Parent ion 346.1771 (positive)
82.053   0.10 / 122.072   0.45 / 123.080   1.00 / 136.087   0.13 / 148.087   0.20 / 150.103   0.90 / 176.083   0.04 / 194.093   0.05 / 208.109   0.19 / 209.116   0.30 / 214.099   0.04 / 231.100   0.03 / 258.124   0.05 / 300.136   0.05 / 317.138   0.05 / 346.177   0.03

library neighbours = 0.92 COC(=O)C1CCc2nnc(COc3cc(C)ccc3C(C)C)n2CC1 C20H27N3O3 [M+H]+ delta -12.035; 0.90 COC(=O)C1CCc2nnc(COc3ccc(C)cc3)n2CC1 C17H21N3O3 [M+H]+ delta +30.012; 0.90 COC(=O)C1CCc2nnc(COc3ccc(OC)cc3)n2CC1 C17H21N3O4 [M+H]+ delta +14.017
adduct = [M+H]+
neutral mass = 345.1689
candidate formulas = C14H30F2NO2PS (-1.4 ppm), C18H23N3O4 (+2.8 ppm), C11H20FN9O3 (+7.3 ppm), C11H28N3O7P (+9.7 ppm); 48 CHNOPSFCl formulas within 10 ppm
formula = C18H23N3O4
fragments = 300.136 C16H18N3O3+; 208.109 C10H14N3O2+; 194.093 C9H12N3O2+; 150.103 C8H12N3+; 148.087 C8H10N3+; 136.087 C7H10N3+; 123.080 C8H11O+; 122.072 C6H8N3+
smiles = CCOc1ccccc1OCc1nnc2n1CCC(C(=O)OC)CC2
instrument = Bruker timsTOF Pro 2
collision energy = 40 eV
ccs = 181.6
